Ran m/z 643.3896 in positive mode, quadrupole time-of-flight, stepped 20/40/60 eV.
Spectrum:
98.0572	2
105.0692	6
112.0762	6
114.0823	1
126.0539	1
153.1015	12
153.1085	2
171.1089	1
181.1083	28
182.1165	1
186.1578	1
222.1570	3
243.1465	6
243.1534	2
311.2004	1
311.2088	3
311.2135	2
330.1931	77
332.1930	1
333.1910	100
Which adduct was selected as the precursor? [2M+Na]+
Provide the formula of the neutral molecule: C15H26N4O3
Assigned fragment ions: 181.1083 C8H13N4O+; 153.1015 C8H13N2O+; 112.0762 C6H10NO+
Note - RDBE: 5
Contained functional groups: amide; lactam; urea; piperazine
2D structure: C1CCN(CC(=O)N2CCN(C(=O)N(C)C)CC2(C)C)C1=O
What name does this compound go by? N,N,3,3-tetramethyl-4-[2-(2-oxopyrrolidin-1-yl)acetyl]piperazine-1-carboxamide
